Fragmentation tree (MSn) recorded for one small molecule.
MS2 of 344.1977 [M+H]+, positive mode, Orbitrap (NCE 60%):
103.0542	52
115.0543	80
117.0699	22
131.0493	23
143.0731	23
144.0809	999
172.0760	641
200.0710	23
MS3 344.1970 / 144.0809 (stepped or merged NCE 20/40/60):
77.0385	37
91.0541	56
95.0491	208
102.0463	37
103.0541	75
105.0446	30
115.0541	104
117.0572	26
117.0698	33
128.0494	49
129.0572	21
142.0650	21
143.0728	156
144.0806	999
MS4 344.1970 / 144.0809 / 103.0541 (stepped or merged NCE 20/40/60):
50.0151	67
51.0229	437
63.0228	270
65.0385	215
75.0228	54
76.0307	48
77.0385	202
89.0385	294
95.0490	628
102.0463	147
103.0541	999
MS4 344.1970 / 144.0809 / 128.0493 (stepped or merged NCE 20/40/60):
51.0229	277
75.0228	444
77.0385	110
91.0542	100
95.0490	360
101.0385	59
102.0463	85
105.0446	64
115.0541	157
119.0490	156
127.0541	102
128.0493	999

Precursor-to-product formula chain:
C19H26N3O3+, minus C9H16N2O3 gives C10H10N+, minus C2H3N gives C8H7+
C19H26N3O3+, minus C9H16N2O3 gives C10H10N+, minus CH4 gives C9H6N+
formula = C19H25N3O3
smiles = Cc1c(C(=O)N2CCN(CC(C)O)CC2)c2ccccc2n(C)c1=O
